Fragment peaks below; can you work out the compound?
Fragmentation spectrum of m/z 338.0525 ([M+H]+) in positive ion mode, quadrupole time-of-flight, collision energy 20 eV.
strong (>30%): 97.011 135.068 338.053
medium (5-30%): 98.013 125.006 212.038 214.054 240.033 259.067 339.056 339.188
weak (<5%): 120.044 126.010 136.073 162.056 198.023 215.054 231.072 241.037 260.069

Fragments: 259.067 C14H13NO2S+, 135.068 C8H9NO+, 97.011 C5H5S+
Formula: C15H15NO4S2
Smiles: C1COc2ccc(S(C)(=O)=O)cc2N1C(=O)Cc1cccs1
